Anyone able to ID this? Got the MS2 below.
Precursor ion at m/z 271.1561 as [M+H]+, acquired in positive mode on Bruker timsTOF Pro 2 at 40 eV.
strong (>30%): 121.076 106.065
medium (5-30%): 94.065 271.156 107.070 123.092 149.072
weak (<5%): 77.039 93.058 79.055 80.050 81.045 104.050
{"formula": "C15H18N4O", "smiles": "Cc1cnccc1CNC(=O)C1CCCc2[nH]ncc21"}
